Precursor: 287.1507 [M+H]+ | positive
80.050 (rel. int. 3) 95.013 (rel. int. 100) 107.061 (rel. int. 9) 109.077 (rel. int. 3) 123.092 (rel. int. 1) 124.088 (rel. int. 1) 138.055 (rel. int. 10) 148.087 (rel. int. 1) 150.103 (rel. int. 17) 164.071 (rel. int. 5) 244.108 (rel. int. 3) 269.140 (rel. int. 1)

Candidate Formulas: C15H18N4O2 (+1.6 ppm), C12H22ClF3N2 (+3.7 ppm), C10H19ClN8 (+4.6 ppm), C9H20F2N4O4 (-6.4 ppm), C8H23N4O5P (+9.8 ppm); 23 CHNOPSFCl formulas within 10 ppm
Formula: C15H18N4O2
Fragments: 164.071 C9H10NO2+; 150.103 C8H12N3+; 138.055 C7H8NO2+; 107.061 C6H7N2+; 95.013 C5H3O2+
Smiles: Cc1cnc(C)c(N2CCN(C(=O)c3ccco3)CC2)n1
Instrument: Bruker timsTOF Pro 2
Collision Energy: 40 eV
Ccs: 159.9
